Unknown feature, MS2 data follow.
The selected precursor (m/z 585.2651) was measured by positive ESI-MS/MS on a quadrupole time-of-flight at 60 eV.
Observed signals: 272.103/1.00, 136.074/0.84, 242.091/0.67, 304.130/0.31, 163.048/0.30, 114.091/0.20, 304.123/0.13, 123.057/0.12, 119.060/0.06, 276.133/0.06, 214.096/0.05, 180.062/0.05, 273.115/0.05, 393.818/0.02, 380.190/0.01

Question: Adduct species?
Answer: [2M+Na]+
Question: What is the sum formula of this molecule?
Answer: C13H19N3O4
Question: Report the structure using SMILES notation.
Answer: Cc1nn(C)cc1C(=O)N1CCCC1(COC)C(=O)O
Question: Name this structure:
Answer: 1-(1,3-dimethyl-1H-pyrazole-4-carbonyl)-2-(methoxymethyl)pyrrolidine-2-carboxylic acid
